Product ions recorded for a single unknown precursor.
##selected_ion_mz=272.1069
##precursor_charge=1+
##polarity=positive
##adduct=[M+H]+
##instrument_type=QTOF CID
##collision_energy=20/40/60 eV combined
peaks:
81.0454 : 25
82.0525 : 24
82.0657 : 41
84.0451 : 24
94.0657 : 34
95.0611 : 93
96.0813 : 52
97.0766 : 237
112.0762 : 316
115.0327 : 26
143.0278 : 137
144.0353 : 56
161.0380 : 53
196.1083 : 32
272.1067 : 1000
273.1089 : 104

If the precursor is [M+H]+, then M = 272.1069 - 1.0073 = 271.0996 Da.
Within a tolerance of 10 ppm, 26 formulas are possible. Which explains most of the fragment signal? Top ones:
C9H11F2N7O +1.1 ppm, 74%
C11H17N3O3S +2.1 ppm, 92%
C6H12F3N7O2 -3.1 ppm, 70%
C7H16F2N5O2P -5.0 ppm, 72%
C6H18ClN7OS +5.2 ppm, 69%
Peak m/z 115.0327 is consistent with C4H7N2S+, a subformula of C11H17N3O3S but not of C9H11F2N7O.
We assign C11H17N3O3S, which fits the MS/MS peaks best (+2.1 ppm; RDBE = 5).
Peak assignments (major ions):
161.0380 C5H9N2O2S+, loss of C6H9NO
143.0278 C5H7N2OS+, loss of C6H11NO2
112.0762 C6H10NO+, loss of C5H8N2O2S
97.0766 C5H9N2+, loss of C6H9NO3S
96.0813 C6H10N+, loss of C5H8N2O3S
95.0611 C5H7N2+, loss of C6H11NO3S
82.0657 C5H8N+, loss of C6H10N2O3S
Likely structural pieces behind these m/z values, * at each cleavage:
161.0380 *S(=O)(=O)c1c(C)cnn1C
112.0762 *N1CCOCC12CC2
97.0766 *c1c(C)cnn1C
95.0611 *c1c(C)cnn1C
The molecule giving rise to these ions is Cc1cnn(C)c1S(=O)(=O)N1CCOCC12CC2 (C11H17N3O3S).
Isomeric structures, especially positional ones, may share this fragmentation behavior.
